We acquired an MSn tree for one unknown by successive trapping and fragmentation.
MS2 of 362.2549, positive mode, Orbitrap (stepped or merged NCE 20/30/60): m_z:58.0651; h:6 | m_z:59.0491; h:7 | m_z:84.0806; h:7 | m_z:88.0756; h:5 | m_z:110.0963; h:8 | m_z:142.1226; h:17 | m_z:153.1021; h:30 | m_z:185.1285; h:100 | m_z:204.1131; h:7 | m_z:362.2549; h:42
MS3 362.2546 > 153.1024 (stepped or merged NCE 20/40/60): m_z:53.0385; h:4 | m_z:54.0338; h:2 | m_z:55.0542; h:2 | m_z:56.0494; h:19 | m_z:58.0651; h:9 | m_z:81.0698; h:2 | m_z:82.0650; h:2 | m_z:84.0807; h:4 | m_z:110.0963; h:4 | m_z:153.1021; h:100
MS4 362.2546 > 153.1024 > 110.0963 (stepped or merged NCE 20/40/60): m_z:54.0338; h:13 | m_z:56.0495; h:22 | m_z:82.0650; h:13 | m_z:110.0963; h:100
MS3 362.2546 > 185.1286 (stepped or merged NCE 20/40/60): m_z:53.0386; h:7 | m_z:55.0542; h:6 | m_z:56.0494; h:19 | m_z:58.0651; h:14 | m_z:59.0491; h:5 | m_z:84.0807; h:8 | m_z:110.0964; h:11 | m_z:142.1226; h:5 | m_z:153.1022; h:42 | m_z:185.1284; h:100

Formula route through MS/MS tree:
C19H32N5O2+ -(C11H19N3O)-> C8H13N2O+ -(CHNO)-> C7H12N+
C19H32N5O2+ -(C10H15N3)-> C9H17N2O2+
{"adduct": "[M+H]+", "formula": "C19H31N5O2", "smiles": "COCCN1CCC(NC(=O)N2CCc3cnc(C(C)C)nc3C2)CC1"}
